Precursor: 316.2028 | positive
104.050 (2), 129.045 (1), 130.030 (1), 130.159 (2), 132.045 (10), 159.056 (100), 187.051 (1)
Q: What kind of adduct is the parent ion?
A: [M+H]+
Q: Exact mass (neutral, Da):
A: 315.1947
Q: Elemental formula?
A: C18H25N3O2
Q: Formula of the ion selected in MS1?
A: C18H26N3O2+
Q: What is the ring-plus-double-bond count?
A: 8
Q: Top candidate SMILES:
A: CC(C)CN(CC(C)C)C(=O)Cn1ncc2ccccc2c1=O
Q: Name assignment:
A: N,N-bis(2-methylpropyl)-2-(1-oxo-1,2-dihydrophthalazin-2-yl)acetamide
Q: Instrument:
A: Bruker timsTOF Pro 2
Q: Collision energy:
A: 40 eV
Q: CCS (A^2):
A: 174.3
